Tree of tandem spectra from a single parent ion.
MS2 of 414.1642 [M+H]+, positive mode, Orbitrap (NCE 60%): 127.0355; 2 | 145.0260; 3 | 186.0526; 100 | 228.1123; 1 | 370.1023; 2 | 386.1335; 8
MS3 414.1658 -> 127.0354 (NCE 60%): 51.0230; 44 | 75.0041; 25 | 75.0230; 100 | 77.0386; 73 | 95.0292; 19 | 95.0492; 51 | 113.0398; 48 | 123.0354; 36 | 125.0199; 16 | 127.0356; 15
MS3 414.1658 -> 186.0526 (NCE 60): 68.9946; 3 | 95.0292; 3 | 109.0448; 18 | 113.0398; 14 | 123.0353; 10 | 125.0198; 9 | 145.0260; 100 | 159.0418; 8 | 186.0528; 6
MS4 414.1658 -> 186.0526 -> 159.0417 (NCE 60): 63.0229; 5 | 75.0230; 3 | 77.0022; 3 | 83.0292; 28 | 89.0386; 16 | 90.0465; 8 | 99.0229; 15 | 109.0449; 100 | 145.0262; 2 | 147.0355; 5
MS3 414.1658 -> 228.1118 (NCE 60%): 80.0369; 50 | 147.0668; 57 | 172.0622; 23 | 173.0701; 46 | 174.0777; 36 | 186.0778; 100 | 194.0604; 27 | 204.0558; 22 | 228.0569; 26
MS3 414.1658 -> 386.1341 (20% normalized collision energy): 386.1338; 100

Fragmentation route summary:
C20H19F3N7+ -(C13H14FN7)-> C7H5F2+
C20H19F3N7+ -(C2H4)-> C18H15F3N7+
Q: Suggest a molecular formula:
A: C20H18F3N7
Q: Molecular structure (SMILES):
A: Cn1ncc(-c2nn(C)c3ncnc(N4CCC4)c23)c1-c1ccc(C(F)(F)F)cc1
